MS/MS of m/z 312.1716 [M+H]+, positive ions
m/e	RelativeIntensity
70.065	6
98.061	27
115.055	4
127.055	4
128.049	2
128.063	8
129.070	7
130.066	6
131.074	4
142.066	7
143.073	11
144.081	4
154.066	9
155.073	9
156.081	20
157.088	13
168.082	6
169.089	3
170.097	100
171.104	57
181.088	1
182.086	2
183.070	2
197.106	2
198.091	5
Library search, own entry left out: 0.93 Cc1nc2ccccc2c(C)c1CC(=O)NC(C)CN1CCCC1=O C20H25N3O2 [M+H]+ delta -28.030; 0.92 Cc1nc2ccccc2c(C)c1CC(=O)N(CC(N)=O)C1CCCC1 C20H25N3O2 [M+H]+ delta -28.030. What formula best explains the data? C18H21N3O2. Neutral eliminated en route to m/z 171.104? C6H9N2O2. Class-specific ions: 70.065 = pyrrolinium (proline/pyrrolidine immonium). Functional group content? amide; lactam; benzene ring; pyridine. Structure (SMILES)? Cc1nc2ccccc2c(C)c1CC(=O)NC1CC(=O)N(C)C1. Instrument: Bruker timsTOF Pro 2. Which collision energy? 60 eV. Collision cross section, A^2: 179.0.
